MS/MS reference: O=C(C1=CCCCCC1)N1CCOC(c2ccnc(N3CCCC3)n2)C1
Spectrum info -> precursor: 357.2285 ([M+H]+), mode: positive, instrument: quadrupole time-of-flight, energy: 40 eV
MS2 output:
Peak m/z:
67.0542,93.0701,95.0857,112.0758,123.0808,150.0667,164.1184,166.1233,190.0984,192.1138,233.1404,235.1557,357.2269
intensity:
11,6,91,5,54,11,2,100,4,73,3,6,3
label:
C5H7+,C7H9+,C7H11+,C6H10NO+,C8H11O+,C7H8N3O+,C9H14N3+,C10H16NO+,C10H12N3O+,C10H14N3O+,C12H17N4O+,C12H19N4O+,C20H29N4O2+
Collision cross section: 192.7
